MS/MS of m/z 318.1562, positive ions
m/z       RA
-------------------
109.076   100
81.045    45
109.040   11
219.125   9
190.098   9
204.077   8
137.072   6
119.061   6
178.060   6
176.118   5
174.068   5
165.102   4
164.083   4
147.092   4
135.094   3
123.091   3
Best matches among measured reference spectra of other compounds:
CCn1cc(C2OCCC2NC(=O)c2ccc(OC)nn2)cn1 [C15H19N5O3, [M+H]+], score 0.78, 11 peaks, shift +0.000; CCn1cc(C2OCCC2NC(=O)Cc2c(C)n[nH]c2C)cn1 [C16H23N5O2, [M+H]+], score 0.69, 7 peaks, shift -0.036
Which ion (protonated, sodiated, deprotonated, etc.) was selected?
[M+H]+
Which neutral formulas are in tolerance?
C15H19N5O3 (+0.4 ppm), C15H27NO2S2 (+1.9 ppm), C9H21F2N5O5 (-6.8 ppm); 31 CHNOPSFCl formulas within 10 ppm
Proposed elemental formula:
C15H19N5O3
Formula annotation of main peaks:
109.076 C6H9N2+, 109.040 C5H5N2O+, 81.045 C4H5N2+
Degree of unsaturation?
9
Candidate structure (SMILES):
CCn1cc(C2OCCC2NC(=O)c2cc(C)nc(O)n2)cn1
Instrument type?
Bruker timsTOF Pro 2
CE:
40 eV
CCS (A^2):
167.7
